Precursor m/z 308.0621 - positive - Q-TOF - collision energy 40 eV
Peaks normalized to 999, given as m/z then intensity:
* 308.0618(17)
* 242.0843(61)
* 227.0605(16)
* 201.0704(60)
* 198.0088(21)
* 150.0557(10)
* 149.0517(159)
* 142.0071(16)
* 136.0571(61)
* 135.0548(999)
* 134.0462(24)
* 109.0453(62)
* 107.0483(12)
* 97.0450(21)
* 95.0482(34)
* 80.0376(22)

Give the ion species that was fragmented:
[M+H]+
Which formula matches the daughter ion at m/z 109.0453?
C7H6F+
Q: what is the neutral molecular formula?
C12H10FN5O2S
Proposed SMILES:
Cc1ccc(S(=O)(=O)Nc2nc3ncccn3n2)cc1F
